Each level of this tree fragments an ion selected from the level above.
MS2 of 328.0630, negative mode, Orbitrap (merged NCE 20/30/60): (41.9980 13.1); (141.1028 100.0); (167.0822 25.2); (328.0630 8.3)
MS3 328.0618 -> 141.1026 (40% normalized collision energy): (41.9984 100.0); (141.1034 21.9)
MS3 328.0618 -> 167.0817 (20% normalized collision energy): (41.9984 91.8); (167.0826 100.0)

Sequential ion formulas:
C14H16Cl2N3O2- -(C7H3Cl2NO)-> C7H13N2O-
C14H16Cl2N3O2- -(C6H5Cl2N)-> C8H11N2O2-
ADDUCT	[M-H]-
FORMULA	C14H17Cl2N3O2
SMILES	O=C(NNC(=O)C1CCCCC1)Nc1ccc(Cl)c(Cl)c1
NAME	2-(cyclohexylcarbonyl)-N-(3,4-dichlorophenyl)hydrazinecarboxamide
